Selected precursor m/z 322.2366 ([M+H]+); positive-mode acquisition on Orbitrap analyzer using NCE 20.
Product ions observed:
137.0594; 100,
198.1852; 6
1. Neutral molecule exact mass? 321.2304
2. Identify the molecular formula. C19H31NO3
3. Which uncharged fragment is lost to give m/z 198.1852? C7H8O2
4. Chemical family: Benzenoids > Phenols
5. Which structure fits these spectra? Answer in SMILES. COc1cc(CNC(=O)CCCCCCCC(C)C)ccc1O
6. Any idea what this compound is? homodihydrocapsaicin
7. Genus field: Capsicum
